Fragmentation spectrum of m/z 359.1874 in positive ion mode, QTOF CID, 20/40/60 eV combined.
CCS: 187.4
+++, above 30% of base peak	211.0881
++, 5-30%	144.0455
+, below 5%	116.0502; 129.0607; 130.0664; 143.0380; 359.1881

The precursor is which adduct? [M+H]+
Empirical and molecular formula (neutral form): C22H22N4O
Groups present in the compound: amide; nitrile; benzene ring; pyridine; indole
Best-matching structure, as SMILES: C(c1ccccn1)N(C(=O)c1cn(CCCC#N)c2ccccc12)C1CC1
